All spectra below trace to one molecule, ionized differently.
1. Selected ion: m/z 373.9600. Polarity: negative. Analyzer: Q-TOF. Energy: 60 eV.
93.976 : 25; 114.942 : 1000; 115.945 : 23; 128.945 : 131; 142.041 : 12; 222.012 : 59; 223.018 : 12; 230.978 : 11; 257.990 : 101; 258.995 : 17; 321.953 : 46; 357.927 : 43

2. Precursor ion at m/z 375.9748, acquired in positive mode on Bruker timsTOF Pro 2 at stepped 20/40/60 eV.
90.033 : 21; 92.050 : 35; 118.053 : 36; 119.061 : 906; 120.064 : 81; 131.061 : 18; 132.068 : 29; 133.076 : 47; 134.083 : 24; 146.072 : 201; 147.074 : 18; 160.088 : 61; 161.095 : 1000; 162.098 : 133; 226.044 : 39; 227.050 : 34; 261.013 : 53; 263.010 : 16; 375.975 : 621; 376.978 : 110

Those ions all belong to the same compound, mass 374.9673 from 373.9600 as [M-H]-, 374.9675 from 375.9748 as [M+H]+.
Formula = C13H11Cl2N3O2S2
Fragments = from the [M+H]+ precursor, 161.095 C9H11N3+; 160.088 C9H10N3+; 146.072 C8H8N3+; 133.076 C8H9N2+; 119.061 C7H7N2+
Name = 2,5-dichloro-N-[2-cyano-5-(dimethylamino)phenyl]thiophene-3-sulfonamide
Smiles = c1(C#N)ccc(N(C)C)cc1NS(=O)(=O)c1cc(Cl)sc1Cl
